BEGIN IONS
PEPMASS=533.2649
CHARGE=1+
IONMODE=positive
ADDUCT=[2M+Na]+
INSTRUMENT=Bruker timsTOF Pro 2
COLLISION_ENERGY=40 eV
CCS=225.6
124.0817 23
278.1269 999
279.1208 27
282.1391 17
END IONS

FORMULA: C15H17N3O
FRAGMENTS: 278.1269 C15H17N3NaO+
